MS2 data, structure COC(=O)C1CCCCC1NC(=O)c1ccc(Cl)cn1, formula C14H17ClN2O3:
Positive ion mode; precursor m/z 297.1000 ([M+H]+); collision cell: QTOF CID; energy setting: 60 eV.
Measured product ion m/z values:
WEAK: 66.0463. MEDIUM: 77.0386	109.0650	76.0184. STRONG: 81.0699	79.0543	111.9950.
CCS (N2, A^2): 165.3
